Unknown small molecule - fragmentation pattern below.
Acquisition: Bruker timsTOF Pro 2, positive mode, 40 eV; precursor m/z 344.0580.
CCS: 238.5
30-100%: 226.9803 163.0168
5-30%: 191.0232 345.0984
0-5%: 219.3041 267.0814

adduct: [M+H]+
formula: C12H13F4NO4S
smiles: CCOC(=O)CN(C)S(=O)(=O)c1ccc(F)c(C(F)(F)F)c1
